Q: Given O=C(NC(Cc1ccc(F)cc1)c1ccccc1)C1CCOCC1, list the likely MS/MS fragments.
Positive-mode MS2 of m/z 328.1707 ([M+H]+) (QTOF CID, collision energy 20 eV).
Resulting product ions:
Product m/z;norm. int.;Ion
85.0651;4;C5H9O+
113.0600;9;C6H9O2+
130.0868;17;C6H12NO2+
199.0924;100;C14H12F+
328.1710;5;C20H23FNO2+
